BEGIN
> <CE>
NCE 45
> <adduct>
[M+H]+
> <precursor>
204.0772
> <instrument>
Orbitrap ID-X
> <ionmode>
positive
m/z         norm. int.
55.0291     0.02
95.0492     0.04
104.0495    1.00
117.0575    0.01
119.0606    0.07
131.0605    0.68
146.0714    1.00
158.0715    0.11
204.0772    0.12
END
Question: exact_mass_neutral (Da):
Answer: 203.0695
Question: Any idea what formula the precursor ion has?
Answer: C10H10N3O2+
Question: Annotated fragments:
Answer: 158.0715 C9H8N3+, 146.0714 C8H8N3+
Question: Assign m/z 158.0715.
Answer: C9H8N3+
Question: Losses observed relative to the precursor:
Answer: CH2O2 (formic acid (or H2O + CO)) to 158.0715
Question: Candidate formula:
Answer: C10H9N3O2
Question: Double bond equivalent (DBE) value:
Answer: 8
Question: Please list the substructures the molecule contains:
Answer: carboxylic acid, benzene ring
Question: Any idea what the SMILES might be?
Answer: O=C(O)Cn1cnc(-c2ccccc2)n1
